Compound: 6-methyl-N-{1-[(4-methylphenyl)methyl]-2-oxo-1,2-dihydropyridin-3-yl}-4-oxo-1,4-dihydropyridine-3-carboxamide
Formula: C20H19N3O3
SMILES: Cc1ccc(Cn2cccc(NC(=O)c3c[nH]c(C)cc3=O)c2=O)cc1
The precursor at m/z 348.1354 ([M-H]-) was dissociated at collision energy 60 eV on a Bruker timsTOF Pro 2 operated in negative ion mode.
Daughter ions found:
peak_mz: 107.0378, 108.0345, 133.0407, 135.0200, 156.0574, 171.0548, 172.0636, 185.0718, 197.0594, 198.0678, 242.0588
intensity: 28, 1000, 510, 65, 23, 29, 30, 28, 84, 361, 47
assignment: C6H5NO-, C5H4N2O-, C7H5N2O-, C6H3N2O2-, -, -, -, -, -, C11H8N3O-, C12H8N3O3-
